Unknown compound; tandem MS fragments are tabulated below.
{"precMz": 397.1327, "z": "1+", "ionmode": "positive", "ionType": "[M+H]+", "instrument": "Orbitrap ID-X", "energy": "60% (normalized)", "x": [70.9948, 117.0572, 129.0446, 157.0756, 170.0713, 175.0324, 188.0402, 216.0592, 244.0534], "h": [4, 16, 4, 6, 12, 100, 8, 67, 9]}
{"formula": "C20H20N4O3S", "smiles": "c1(-c2cc(SCC(=O)Nc3ccc(OC)c(OC)c3)nc(C)n2)ccccn1"}
